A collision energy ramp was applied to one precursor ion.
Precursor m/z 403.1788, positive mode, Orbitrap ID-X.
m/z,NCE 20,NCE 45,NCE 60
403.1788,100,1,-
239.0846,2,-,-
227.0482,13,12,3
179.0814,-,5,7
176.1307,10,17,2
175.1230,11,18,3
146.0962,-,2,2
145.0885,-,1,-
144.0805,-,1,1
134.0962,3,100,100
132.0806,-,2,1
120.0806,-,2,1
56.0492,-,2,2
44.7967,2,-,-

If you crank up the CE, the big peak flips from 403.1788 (C20H27N4O3S+) to 134.0962 (C9H12N+).
Q: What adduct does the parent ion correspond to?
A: [M+H]+
Q: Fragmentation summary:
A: 227.0482 C9H11N2O3S+, 176.1307 C11H16N2+, 175.1230 C11H15N2+, 134.0962 C9H12N+
Q: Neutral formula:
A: C20H26N4O3S
Q: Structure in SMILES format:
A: Cc1ccccc1N1CCN(S(=O)(=O)c2cc3n(c2)CCCN(C)C3=O)CC1
Q: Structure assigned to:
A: 2-METHYL-8-{[4-(2-METHYLPHENYL)PIPERAZIN-1-YL]SULFONYL}-1H,2H,3H,4H,5H-PYRROLO[1,2-A][1,4]DIAZEPIN-1-ONE
